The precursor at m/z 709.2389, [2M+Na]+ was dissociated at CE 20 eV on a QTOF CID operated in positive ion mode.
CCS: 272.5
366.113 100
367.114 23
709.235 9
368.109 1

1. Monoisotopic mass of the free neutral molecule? 343.1245
2. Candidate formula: C17H15F2N5O
